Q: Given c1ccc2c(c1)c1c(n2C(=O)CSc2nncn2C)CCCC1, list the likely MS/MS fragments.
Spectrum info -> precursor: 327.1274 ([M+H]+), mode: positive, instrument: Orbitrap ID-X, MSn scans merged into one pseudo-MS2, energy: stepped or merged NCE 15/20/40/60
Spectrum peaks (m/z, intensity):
156.0224 100 C5H6N3OS+
128.0275 51 C4H6N3S+
55.0290 46
172.1120 18 C12H14N+
130.0650 11 C9H8N+
84.0555 8 C3H6N3+
44.9794 7 CHS+
327.1243 6
170.0962 6 C12H12N+
74.0058 6
42.0339 5
57.0447 5
184.1118 4 C13H14N+
168.0806 2 C12H10N+
